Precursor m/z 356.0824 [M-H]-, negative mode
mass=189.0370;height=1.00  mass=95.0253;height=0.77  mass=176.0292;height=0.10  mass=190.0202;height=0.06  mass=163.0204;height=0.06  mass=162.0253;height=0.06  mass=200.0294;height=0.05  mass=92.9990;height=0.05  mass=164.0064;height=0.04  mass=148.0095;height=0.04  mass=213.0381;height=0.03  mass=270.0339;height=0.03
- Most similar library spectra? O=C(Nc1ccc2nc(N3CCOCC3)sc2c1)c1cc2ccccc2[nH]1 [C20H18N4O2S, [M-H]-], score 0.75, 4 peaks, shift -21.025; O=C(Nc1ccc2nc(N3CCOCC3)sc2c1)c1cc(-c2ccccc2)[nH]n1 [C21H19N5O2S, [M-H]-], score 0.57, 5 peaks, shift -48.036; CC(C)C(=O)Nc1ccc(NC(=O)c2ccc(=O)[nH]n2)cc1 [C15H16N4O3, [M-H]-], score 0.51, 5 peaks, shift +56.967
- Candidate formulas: C16H15N5O3S (+0.3 ppm), C24H11N3O (-1.5 ppm), C13H16FN5O4S (-2.9 ppm), C21H12FN3O2 (-4.7 ppm); 100 CHNOPSFCl formulas within 10 ppm
- What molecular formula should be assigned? C16H15N5O3S
- Precursor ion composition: C16H14N5O3S-
- Major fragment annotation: 200.0294 C10H6N3S-; 176.0292 C8H6N3S-; 95.0253 C4H3N2O-
- Structure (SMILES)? O=C(Nc1ccc2nc(N3CCOCC3)sc2c1)c1ccc(=O)[nH]n1
- Instrument: Bruker timsTOF Pro 2
- Which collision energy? 60 eV
- CCS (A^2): 196.2
